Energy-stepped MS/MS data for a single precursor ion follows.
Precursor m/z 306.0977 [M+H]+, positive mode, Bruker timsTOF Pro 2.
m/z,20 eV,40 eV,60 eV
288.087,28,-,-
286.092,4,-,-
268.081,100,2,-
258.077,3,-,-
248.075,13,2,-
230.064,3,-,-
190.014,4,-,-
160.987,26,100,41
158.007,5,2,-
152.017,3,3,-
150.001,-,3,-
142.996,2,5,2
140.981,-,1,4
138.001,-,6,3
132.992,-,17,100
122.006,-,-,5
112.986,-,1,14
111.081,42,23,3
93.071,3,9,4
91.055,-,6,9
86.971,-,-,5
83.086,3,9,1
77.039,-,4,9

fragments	288.087 C13H16F2NO2S+; 160.987 C6H3F2OS+; 112.986 C5H2FS+; 111.081 C7H11O+
formula	C13H17F2NO3S
smiles	c1cc(C(=O)NCCC2(O)CCCOC2)c(C(F)F)s1
